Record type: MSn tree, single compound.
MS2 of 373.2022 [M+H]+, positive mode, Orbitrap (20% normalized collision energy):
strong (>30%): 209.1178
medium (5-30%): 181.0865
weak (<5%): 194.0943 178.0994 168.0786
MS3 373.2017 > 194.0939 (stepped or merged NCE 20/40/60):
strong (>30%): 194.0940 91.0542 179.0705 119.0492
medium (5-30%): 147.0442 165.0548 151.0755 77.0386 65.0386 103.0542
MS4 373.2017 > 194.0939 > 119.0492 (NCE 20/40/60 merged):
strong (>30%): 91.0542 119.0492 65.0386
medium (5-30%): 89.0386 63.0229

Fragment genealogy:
C22H29O5+ -(C11H15O2)-> C11H14O3+ -(C3H7O2)-> C8H7O+
FORMULA	C22H28O5
SMILES	C=CCc1ccc(OC(C)Cc2cc(OC)c(OC)c(OC)c2)c(OC)c1
